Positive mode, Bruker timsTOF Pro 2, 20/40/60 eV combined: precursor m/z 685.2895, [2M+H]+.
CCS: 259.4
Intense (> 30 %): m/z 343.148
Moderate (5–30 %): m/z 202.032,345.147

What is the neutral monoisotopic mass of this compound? 342.1402. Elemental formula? C19H22N2O2S. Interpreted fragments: 202.032 C11H8NOS+. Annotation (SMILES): Cc1nc(-c2cccc(C(=O)N3CCC4(CCCOC4)C3)c2)cs1. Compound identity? 2-[3-(2-methyl-1,3-thiazol-4-yl)benzoyl]-7-oxa-2-azaspiro[4.5]decane.
